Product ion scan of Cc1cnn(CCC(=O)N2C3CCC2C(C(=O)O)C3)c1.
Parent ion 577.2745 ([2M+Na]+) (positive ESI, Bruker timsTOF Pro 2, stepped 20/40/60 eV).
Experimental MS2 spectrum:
+++ (> 30 %) at m/z 300.1327.
++ (5–30 %) at m/z 177.0647 218.0797.
